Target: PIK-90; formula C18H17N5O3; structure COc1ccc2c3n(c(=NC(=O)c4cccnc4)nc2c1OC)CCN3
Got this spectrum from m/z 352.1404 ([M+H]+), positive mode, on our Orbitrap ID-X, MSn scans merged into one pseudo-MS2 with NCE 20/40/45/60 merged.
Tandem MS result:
106.0286   999 [C6H4NO+];
352.1400   860 [C18H18N5O3+];
78.0337   648 [C5H4N+];
51.0229   528;
231.0878   416 [C11H11N4O2+];
232.0719   220 [C11H10N3O3+];
96.0442   208;
80.0493   172 [C5H6N+];
273.0985   143 [C13H13N4O3+];
336.1090   138 [C17H14N5O3+];
241.0723   96 [C12H9N4O2+];
204.0769   88 [C10H10N3O2+];
229.0723   87 [C11H9N4O2+];
44.0495   86 [C2H6N+];
233.0796   69 [C11H11N3O3+];
248.1031   66
